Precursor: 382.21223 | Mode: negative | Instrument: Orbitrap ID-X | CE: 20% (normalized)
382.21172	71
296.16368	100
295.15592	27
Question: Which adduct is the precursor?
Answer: [M-H]-
Question: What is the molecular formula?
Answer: C22H29N3O3
Question: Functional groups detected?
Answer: amide; benzene ring
Question: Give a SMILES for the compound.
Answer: CC(Oc1ccc(C(=O)Nc2c(C(C)C)cccc2C(C)C)cc1)C(=O)NN
